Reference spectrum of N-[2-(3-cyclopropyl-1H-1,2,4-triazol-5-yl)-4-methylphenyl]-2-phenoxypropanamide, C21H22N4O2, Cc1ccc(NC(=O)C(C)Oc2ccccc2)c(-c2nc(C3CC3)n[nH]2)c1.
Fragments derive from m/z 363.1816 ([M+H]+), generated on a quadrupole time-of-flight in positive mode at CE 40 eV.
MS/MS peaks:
large (> 30 %) | 121.0651,215.1295,241.1454
medium (5–30 %) | 77.0382,83.0601,91.0544,93.0700,103.0544,174.1026,214.1215,251.1294
small (≤ 5 %) | 131.0731,144.0807,145.0870,146.0963,157.0766,159.0885,200.1059,226.1221
